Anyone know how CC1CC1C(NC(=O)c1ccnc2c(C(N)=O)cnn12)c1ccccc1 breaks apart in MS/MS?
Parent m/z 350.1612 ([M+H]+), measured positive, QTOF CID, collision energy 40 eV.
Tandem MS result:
        m/z  height [%]         Ion
-----------------------------------
    117.070           6       C9H9+
    118.040          12     C6H4N3+
    119.024           5
    145.028           9
    145.102          14     C11H13+
    146.036         100    C7H4N3O+
    189.041          66   C8H5N4O2+
    333.134           4 C19H17N4O2+
